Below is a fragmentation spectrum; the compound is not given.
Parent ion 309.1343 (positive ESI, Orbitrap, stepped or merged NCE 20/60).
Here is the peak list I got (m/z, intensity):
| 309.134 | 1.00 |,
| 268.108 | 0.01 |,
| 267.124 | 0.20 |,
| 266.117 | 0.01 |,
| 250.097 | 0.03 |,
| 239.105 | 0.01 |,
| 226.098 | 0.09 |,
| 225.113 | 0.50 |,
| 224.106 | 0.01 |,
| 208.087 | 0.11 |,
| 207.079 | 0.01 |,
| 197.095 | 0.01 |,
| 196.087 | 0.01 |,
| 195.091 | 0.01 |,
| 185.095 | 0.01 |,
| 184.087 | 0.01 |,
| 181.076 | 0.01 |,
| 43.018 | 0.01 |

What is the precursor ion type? [M+H]+. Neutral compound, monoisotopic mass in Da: 308.1273. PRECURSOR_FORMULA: C17H17N4O2+. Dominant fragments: 267.124 C15H15N4O+; 225.113 C13H13N4+; 208.087 C13H10N3+. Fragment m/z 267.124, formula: C15H15N4O+. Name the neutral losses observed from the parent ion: C2H2O (ketene) to 267.124. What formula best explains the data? C17H16N4O2. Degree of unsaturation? 12. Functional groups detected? amide; benzene ring; imidazole. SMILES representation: CC(=O)Nc1cc(NC(C)=O)cc(-c2nc3ccccc3[nH]2)c1.
